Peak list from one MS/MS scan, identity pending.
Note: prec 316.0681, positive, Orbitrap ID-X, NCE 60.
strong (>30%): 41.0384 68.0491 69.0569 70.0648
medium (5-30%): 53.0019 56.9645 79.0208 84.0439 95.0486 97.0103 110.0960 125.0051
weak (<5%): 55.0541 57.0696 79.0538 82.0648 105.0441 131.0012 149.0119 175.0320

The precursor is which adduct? [M+H]+. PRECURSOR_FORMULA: C13H18NO4S2+. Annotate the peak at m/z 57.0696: C4H9+. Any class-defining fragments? 57.0696 = butyl cation. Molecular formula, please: C13H17NO4S2. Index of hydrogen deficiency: 6. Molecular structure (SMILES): O=S(=O)(c1ccccc1)C1CCN(S(=O)(=O)C2CC2)C1.
